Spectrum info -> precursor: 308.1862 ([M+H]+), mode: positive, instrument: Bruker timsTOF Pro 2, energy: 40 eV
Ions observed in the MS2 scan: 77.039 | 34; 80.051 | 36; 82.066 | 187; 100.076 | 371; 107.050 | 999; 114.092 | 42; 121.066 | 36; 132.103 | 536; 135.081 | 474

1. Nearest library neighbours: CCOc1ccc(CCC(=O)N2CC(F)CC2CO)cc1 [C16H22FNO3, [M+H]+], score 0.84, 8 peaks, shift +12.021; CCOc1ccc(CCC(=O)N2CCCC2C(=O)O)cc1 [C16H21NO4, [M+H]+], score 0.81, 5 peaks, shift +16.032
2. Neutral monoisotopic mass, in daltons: 307.1784
3. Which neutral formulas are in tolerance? C17H25NO4 (+1.8 ppm), C10H22F5N5 (-2.0 ppm), C15H30FNS2 (-4.7 ppm); 16 CHNOPSFCl formulas within 10 ppm
4. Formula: C17H25NO4
5. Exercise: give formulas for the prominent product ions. 135.081 C9H11O+, 132.103 C6H14NO2+, 121.066 C8H9O+, 114.092 C6H12NO+, 107.050 C7H7O+, 100.076 C5H10NO+, 82.066 C5H8N+, 80.051 C5H6N+
6. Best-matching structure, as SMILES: CCOc1ccc(CCC(=O)N2CC(OC)CC2CO)cc1
